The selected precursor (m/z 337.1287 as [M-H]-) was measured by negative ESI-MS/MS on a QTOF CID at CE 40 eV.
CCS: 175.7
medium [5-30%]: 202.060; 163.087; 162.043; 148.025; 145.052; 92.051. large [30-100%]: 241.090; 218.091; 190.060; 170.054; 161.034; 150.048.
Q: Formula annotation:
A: C16H17F3N4O
Q: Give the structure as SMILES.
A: O=C(CCN1CCc2[nH]nc(C(F)(F)F)c2C1)Nc1ccccc1
Q: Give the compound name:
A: N-phenyl-3-[3-(trifluoromethyl)-1H,4H,5H,6H,7H-pyrazolo[4,3-c]pyridin-5-yl]propanamide
